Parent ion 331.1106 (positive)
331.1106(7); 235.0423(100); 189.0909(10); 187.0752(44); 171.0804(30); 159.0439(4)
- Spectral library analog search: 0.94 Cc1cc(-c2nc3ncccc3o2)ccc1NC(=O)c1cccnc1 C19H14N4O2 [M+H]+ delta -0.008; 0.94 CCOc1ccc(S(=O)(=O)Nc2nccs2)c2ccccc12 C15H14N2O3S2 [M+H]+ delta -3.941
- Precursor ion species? [M+H]+
- Monoisotopic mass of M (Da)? 330.1038
- Formula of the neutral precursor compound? C17H18N2O3S
- Determine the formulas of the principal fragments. 235.0423 C12H11O3S+; 171.0804 C12H11O+
- SMILES: CCOc1ccc(S(=O)(=O)n2ccnc2CC)c2ccccc12
- MS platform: Orbitrap ID-X
- Energy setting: NCE 20%
